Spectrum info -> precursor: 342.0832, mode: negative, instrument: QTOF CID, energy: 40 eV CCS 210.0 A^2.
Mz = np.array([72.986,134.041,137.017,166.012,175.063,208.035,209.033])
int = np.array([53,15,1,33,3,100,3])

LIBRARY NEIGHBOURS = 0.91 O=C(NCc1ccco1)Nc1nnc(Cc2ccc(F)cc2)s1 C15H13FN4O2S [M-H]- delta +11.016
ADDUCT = [M-H]-
CANDIDATE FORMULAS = C16H14FN5OS (+0.5 ppm), C9H17F4NO8 (+4.2 ppm), C21H11F2N3 (-4.7 ppm), C11H17N7O2S2 (+5.7 ppm); 80 CHNOPSFCl formulas within 10 ppm
FORMULA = C16H14FN5OS
FRAGMENTS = 208.035 C9H7FN3S-
SMILES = N(C(=O)NCc1ccccn1)c1nnc(Cc2cccc(F)c2)s1
NAME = 3-{5-[(3-fluorophenyl)methyl]-1,3,4-thiadiazol-2-yl}-1-[(pyridin-2-yl)methyl]urea
